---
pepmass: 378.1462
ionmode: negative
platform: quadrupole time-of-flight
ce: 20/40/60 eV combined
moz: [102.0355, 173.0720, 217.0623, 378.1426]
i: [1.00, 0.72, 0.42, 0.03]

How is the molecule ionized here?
[M-H]-
If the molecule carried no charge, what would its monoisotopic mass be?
379.1532
Molecular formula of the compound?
C21H21N3O4
Top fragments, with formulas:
217.0623 C11H9N2O3-, 173.0720 C10H9N2O-, 102.0355 C7H4N-
Substructures:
ester; amide; benzene ring
Compound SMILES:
c1(CC)ccccc1NC(=O)COC(=O)c1nn(CC)c(=O)c2ccccc12
